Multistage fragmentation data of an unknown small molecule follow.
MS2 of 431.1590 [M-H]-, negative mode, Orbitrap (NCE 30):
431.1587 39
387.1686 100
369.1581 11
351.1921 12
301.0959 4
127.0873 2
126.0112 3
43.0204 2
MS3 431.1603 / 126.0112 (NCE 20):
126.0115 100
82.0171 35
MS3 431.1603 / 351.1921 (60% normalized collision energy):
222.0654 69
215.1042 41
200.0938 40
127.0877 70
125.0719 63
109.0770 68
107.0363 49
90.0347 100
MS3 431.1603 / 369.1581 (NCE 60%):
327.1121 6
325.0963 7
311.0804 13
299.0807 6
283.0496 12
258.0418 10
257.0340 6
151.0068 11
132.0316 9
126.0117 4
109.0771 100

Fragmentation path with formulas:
C20H24ClN6O3-, minus C14H19N5O3 gives C6H5ClN-
C20H24ClN6O3-, minus CHClO2 gives C19H23N6O-
C20H24ClN6O3-, minus CH2O3 gives C19H22ClN6-
1. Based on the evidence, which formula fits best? C20H25ClN6O3
2. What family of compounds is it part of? Organoheterocyclic compounds > Imidazopyrimidines > Purines and purine derivatives
3. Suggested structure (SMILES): c1(NC(CO)C(C)C)nc(Nc2ccc(C(=O)O)c(Cl)c2)c2ncn(C(C)C)c2n1
4. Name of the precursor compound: Purvalanol B
